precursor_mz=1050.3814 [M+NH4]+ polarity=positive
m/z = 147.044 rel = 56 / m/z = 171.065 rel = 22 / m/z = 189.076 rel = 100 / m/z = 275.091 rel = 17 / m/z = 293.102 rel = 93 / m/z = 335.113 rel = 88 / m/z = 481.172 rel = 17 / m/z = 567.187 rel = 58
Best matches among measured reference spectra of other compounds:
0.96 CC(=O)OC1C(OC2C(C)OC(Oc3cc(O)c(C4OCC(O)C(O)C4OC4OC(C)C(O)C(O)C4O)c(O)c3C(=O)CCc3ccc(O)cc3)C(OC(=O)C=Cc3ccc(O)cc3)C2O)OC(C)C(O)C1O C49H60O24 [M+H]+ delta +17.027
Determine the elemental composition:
C49H60O24
Are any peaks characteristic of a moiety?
147.044 = coumaroyl acylium
Molecule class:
Carbohydrates and carbohydrate conjugates
Top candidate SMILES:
CC(=O)OC1C(C)OC(OC2C(C)OC(OC3C(C)OC(c4c(O)cc(OC5OC(CO)C(O)C5O)c(C(=O)CCc5ccc(O)cc5)c4O)C(O)C3O)C(O)C2OC(=O)C=Cc2ccc(O)cc2)C(O)C1O
Instrument:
Orbitrap ID-X
Energy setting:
NCE 15
